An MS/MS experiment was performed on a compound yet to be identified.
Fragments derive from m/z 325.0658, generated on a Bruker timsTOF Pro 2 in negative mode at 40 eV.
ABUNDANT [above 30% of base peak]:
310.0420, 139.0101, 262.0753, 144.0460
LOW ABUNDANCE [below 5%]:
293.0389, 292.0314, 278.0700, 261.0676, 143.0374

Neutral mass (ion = [M-H]-): 325.0658 + 1.0073 = 326.0731 Da.
formula_candidates=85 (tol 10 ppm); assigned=C17H14N2O3S; error=+1.7 ppm; rdbe=12
The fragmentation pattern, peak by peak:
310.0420 C16H10N2O3S-, loss of a methyl radical (CH3)
293.0389 C16H9N2O2S-, loss of CH4O
262.0753 C16H10N2O2-, loss of CH3OS
144.0460 C9H6NO-, loss of C8H7NO2S
139.0101 C6H5NOS-, loss of C11H8NO2
Everything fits CS(=O)c1cccc(NC(=O)c2c[nH]c3ccccc3c2=O)c1, a C17H14N2O3S molecule.
